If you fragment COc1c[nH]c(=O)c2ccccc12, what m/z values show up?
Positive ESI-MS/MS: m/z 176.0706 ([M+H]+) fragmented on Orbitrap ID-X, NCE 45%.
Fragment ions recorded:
**+++, > 30 %** 161.0474, 133.0523, 86.0034
**++, 5–30 %** 176.0712
**+, ≤ 5 %** 105.0573, 104.0495
